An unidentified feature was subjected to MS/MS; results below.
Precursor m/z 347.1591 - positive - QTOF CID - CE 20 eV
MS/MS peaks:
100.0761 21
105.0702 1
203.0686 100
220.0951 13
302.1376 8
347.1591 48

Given [M+H]+, one obtains M = 347.1591 - 1.0073 = 346.1518 Da.
formula_candidates=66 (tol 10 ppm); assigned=C16H21F3N2O3; error=+4.0 ppm; rdbe=6
Breaking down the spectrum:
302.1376 C15H19F3NO2+, loss of formamide (or NH3 + CO) (CH3NO)
220.0951 C10H13F3NO+, loss of C6H9NO2
203.0686 C10H10F3O+, loss of C6H12N2O2
100.0761 C5H10NO+, loss of C11H12F3NO2
Product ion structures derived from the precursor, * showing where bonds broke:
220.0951 *NCc1ccc(C)cc1OCC(F)(F)F
203.0686 *Cc1ccc(C)cc1OCC(F)(F)F
100.0761 *C1CC(OC)CN1
The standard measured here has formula C16H21F3N2O3 and structure c1cc(CNC(=O)C2CC(OC)CN2)c(OCC(F)(F)F)cc1C.
